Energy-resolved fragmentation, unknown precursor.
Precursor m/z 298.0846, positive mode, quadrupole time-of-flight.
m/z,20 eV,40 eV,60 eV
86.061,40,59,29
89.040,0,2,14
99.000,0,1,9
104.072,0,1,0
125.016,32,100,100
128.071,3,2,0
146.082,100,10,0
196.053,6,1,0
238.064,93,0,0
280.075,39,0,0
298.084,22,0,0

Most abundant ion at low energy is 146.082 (C6H12NO3+); at high energy it is 125.016 (C7H6Cl+).
1. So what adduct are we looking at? [M+H]+
2. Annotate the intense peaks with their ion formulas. 280.075 C14H15ClNO3+; 238.064 C12H13ClNO2+; 146.082 C6H12NO3+; 125.016 C7H6Cl+; 89.040 C7H5+; 86.061 C4H8NO+
3. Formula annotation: C14H16ClNO4
4. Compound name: 2-{4-[2-(4-chlorophenyl)acetyl]morpholin-3-yl}acetic acid
5. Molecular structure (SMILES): C1(CC(=O)O)COCCN1C(=O)Cc1ccc(Cl)cc1
